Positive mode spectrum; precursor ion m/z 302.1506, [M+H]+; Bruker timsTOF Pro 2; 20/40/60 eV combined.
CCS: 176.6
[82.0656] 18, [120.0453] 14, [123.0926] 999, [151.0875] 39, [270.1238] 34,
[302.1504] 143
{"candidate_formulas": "C16H19N3O3 (+2.3 ppm), C8H23N5O5S (+4.4 ppm), C11H17F2N7O (-9.8 ppm); 30 CHNOPSFCl formulas within 10 ppm", "formula": "C16H19N3O3", "fragments": "270.1238 C15H16N3O2+, 151.0875 C8H11N2O+, 123.0926 C7H11N2+", "neutral_losses": "CH4O (methanol) to 270.1238", "name": "methyl 2-[2-(1,3,5-trimethyl-1H-pyrazol-4-yl)acetamido]benzoate", "smiles": "COC(=O)c1ccccc1NC(=O)Cc1c(C)nn(C)c1C"}
